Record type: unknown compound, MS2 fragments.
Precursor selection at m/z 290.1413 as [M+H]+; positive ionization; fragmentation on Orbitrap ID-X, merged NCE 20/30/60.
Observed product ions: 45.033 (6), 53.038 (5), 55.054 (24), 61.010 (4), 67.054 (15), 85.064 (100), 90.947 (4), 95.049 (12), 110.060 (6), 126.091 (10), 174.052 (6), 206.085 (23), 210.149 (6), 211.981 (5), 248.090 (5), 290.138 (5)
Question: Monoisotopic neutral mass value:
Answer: 289.1348
Question: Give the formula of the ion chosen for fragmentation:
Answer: C13H24NO4S+
Question: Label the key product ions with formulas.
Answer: 206.085 C8H16NO3S+; 126.091 C7H12NO+; 110.060 C6H8NO+; 95.049 C6H7O+; 85.064 C5H9O+; 67.054 C5H7+; 55.054 C4H7+; 45.033 C2H5O+
Question: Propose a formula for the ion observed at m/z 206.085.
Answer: C8H16NO3S+
Question: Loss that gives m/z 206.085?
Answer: C5H8O
Question: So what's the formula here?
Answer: C13H23NO4S
Question: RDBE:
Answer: 3
Question: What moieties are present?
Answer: amide, methoxy
Question: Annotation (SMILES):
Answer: COC1CC(N(C)C(=O)C2(S(C)(=O)=O)CCCC2)C1
